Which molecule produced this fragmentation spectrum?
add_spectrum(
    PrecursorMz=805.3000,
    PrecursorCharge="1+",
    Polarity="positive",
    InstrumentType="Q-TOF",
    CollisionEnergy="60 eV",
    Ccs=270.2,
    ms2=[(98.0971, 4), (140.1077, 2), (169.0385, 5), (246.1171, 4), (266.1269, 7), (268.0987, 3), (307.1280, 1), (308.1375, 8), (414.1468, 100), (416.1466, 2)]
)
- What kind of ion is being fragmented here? [2M+Na]+
- Calculate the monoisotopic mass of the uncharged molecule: 391.1566
- Any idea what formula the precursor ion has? C38H50N6NaO8S2+
- Key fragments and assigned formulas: 308.1375 C16H19N3NaO2+; 266.1269 C14H17N3NaO+; 98.0971 C6H12N+
- Give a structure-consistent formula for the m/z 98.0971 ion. C6H12N+
- So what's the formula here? C19H25N3O4S
- Identify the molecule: 1-[2-(5-phenyl-1,2,4-oxadiazol-3-yl)azepan-1-yl]-2-(propane-2-sulfonyl)ethan-1-one
- Tentative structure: CC(C)S(=O)(=O)CC(=O)N1CCCCCC1c1noc(-c2ccccc2)n1
